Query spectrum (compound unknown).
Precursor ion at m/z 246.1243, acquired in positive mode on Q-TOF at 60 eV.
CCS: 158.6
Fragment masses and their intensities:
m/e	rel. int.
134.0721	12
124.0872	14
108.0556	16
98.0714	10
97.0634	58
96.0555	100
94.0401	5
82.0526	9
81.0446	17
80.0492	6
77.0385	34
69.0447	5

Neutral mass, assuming [M+H]+: 246.1243 - 1.0073 = 245.1170 Da.
Accurate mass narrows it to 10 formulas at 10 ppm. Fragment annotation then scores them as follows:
C10H16FN3O3 -2.2 ppm, 100%
C13H15N3O2 +2.4 ppm, 100%
C11H20NO3P -4.3 ppm, 95%
C8H16ClN7 +5.9 ppm, 96%
Equal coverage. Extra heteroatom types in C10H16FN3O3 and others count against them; C13H15N3O2 stands (+2.4 ppm, RDBE 8).
Identify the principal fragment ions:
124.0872 C6H10N3+, loss of C7H6O2
108.0556 C5H6N3+, loss of C8H10O2
96.0555 C4H6N3+, loss of C9H10O2
81.0446 C4H5N2+, loss of C9H11NO2
77.0385 C6H5+, loss of C7H11N3O2; phenyl
Product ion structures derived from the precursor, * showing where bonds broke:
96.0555 *Nc1ccn(C)n1
81.0446 *c1ccn(C)n1
77.0385 *c1ccccc1
Compound: CC(Oc1ccccc1)C(=O)Nc1ccn(C)n1; Formula: C13H15N3O2
The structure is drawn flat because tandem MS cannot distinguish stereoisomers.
